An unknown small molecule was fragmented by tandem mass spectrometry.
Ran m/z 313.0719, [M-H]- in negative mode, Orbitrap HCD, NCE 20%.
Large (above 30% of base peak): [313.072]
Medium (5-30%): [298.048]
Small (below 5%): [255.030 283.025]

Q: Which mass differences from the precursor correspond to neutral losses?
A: CH3 (a methyl radical) to 298.048
Q: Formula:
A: C17H14O6
Q: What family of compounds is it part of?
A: Phenylpropanoids and polyketides > Flavonoids
Q: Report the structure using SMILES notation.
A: c1(OC)ccc(-c2oc3cc(O)cc(O)c3c(=O)c2OC)cc1
Q: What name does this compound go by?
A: Ermanin
Q: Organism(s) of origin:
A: Tanacetum microphyllum, Agnorhiza bolanderi, Zingiber zerumbet and 6 more
